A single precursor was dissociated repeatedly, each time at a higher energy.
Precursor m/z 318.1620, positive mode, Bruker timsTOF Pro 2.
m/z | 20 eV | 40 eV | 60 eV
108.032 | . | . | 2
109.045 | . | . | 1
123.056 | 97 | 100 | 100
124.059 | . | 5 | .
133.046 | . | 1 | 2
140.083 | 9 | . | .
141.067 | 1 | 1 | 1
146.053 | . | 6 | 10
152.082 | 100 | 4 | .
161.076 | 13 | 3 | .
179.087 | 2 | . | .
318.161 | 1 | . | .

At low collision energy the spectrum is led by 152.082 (C7H10N3O+); at high energy, 123.056 (C6H7N2O+) takes over.
Q: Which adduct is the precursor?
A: [M+H]+
Q: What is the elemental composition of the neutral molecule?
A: C17H20FN3O2
Q: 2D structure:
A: CCc1cc(C(=O)NCC2CCOC2c2ccc(F)cc2)[nH]n1
